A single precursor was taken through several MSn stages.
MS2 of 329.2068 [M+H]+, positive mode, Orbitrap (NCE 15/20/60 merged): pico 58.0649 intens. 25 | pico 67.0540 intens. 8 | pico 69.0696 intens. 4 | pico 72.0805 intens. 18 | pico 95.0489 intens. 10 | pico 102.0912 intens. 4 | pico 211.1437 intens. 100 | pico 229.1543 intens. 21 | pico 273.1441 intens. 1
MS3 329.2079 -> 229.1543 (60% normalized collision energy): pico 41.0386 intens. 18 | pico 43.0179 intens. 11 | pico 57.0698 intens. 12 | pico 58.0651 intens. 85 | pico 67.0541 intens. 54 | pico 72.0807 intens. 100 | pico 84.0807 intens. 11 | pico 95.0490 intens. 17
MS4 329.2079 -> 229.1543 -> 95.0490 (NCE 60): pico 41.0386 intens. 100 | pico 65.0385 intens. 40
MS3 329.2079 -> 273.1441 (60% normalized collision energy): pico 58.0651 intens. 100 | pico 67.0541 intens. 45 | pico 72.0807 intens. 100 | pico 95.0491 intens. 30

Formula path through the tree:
C16H29N2O5+ -(C5H8O2)-> C11H21N2O3+
C16H29N2O5+ -(C4H8)-> C12H21N2O5+
1. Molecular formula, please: C16H28N2O5
2. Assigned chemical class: Organic acids and derivatives > Carboxylic acids and derivatives > Amino acids, peptides, and analogues
3. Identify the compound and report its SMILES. CCCC(NC(=O)OC(C)(C)C)C(OC(C)=O)C(=O)NC1CC1
